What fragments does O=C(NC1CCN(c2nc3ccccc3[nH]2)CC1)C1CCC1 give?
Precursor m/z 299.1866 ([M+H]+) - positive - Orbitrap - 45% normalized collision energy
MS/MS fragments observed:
55.054,486 C4H7+
56.050,48 C3H6N+
146.071,1000 C8H8N3+
166.123,41 C10H16NO+
172.087,136 C10H10N3+
200.118,735 C12H14N3+
217.145,398 C12H17N4+
271.156,134 C15H19N4O+
299.187,72 C17H23N4O+
